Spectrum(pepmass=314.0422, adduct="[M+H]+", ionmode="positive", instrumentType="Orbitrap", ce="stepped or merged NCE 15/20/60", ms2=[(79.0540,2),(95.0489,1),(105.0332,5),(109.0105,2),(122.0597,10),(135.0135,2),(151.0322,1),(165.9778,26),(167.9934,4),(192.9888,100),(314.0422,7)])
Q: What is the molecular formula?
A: C15H11N3OS2
Q: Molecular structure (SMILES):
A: O=C(NC(=S)Nc1nc2ccccc2s1)c1ccccc1
